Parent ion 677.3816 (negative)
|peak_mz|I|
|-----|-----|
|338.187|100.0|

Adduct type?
[2M-H]-
Monoisotopic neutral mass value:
339.1947
Formula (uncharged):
C20H25N3O2
PRECURSOR_FORMULA:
C40H49N6O4-
Rings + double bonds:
10
Instrument:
Bruker timsTOF Pro 2
Which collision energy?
60 eV
Collision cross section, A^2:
280.1
